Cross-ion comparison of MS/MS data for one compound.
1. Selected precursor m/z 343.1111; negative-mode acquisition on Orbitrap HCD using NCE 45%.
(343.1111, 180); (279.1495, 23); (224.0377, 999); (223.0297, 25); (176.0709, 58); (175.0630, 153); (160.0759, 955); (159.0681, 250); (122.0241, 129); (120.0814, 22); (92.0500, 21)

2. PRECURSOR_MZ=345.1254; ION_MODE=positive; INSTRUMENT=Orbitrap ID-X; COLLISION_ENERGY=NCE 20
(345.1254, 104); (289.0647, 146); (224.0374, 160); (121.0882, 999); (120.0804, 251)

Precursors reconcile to 344.1184 from 343.1111 as [M-H]-, 344.1181 from 345.1254 as [M+H]+.
FORMULA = C18H20N2O3S
FRAGMENTS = from the [M+H]+ precursor, 289.0647 C14H13N2O3S+; 224.0374 C10H10NO3S+; 121.0882 C8H11N+; 120.0804 C8H10N+
SMILES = Cc1cccc(C)c1NS(=O)(=O)c1ccc(NC(=O)C2CC2)cc1
